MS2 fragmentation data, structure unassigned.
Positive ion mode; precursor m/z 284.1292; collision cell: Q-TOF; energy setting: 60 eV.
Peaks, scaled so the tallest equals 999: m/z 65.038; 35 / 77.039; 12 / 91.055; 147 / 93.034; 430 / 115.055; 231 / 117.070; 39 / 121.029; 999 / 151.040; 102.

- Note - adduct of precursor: [M+H]+
- Which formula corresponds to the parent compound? C17H17NO3
- Functional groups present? amide, benzene ring, furan
- Substance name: N-(1-phenylcyclopropyl)-4H,6H,7H-furo[3,4-c]pyran-1-carboxamide
- Output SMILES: O=C(NC1(c2ccccc2)CC1)c1occ2c1CCOC2
